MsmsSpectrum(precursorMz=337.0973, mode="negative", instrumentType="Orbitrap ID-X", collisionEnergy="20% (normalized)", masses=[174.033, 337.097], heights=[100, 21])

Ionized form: [M-H]-. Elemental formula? C14H18N4O4S. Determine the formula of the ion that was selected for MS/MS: C14H17N4O4S-. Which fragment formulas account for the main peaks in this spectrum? 174.033 C5H8N3O2S-. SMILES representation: Cc1cnn(C)c1S(=O)(=O)NCC(Cc1ccccn1)C(=O)O.
